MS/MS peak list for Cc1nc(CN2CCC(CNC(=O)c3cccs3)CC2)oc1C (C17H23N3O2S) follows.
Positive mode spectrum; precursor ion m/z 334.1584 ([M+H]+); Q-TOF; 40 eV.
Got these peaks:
strong (>30%): 237.106; 110.990; 110.097; 110.061
medium (5-30%): 194.064; 98.097
weak (<5%): 225.106; 208.079; 220.079; 206.063
Ion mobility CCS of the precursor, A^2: 181.2
